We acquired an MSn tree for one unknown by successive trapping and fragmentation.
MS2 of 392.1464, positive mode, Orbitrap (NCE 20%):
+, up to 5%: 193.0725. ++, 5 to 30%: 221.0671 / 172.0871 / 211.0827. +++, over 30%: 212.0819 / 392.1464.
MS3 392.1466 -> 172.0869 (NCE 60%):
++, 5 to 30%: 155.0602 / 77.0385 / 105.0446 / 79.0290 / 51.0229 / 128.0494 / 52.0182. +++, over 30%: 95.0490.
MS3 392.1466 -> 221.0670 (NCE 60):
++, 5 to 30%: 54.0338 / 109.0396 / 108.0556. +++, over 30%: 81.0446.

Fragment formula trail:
C19H18N7O3+ -(C9H8N4O3)-> C10H10N3+
C19H18N7O3+ -(C10H9N3)-> C9H9N4O3+
Q: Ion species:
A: [M+H]+
Q: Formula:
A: C19H17N7O3
Q: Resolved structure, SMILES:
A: Cn1c(=O)c2c(ncn2CC(=O)Nc2ccc(-c3ccccc3)nn2)n(C)c1=O
